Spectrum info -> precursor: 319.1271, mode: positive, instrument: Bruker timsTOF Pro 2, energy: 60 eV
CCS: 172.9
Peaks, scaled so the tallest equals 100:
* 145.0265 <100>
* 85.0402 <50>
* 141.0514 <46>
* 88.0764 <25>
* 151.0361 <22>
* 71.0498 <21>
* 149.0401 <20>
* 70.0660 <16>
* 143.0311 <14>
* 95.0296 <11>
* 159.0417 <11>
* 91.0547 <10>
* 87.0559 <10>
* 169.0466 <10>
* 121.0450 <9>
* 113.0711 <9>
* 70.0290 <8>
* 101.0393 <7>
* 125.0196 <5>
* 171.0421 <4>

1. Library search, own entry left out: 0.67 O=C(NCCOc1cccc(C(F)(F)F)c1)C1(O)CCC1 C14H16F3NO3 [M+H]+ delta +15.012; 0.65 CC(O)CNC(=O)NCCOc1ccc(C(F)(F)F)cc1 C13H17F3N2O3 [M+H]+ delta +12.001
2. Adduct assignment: [M+H]+
3. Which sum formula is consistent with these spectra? C14H17F3N2O3
4. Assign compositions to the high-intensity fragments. 145.0265 C7H4F3+; 141.0514 C8H7F2+; 88.0764 C4H10NO+; 85.0402 C3H5N2O+; 71.0498 C4H7O+
5. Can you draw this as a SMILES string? O=C(NCCOc1ccc(C(F)(F)F)cc1)NC1CCOC1
